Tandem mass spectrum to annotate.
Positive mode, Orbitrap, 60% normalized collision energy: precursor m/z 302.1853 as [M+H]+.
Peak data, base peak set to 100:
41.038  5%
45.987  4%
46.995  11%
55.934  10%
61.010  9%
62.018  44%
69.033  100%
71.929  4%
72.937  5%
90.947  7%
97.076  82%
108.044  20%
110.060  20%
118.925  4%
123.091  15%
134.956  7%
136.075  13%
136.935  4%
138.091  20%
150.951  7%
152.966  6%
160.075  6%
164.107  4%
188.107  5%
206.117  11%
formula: C17H23N3O2
smiles: c1(C)cc(C)nn1C(C)CC(=O)Nc1ccc(OCC)cc1
